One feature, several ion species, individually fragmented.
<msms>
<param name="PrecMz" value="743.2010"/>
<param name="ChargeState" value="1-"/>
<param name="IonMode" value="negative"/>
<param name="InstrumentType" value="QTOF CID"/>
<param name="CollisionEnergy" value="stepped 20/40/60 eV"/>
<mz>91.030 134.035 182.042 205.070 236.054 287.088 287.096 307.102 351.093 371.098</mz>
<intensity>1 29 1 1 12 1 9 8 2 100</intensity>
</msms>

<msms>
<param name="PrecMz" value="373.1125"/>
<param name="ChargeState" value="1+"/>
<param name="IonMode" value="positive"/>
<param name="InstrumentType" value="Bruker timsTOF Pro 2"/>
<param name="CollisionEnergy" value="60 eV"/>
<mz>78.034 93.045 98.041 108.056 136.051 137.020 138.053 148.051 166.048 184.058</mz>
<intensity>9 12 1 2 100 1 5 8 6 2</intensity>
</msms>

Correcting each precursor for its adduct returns 372.1041 from 743.2010 as [2M-H]-, 372.1052 from 373.1125 as [M+H]+.
1. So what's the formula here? C15H15F3N4O4
2. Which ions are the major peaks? from the [M+H]+ precursor, 166.048 C6H7F3NO+, 138.053 C5H7F3N+, 78.034 C5H4N+
3. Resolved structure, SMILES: O=C(O)C1CN(C(=O)CCn2nc3ccccn3c2=O)CC1C(F)(F)F
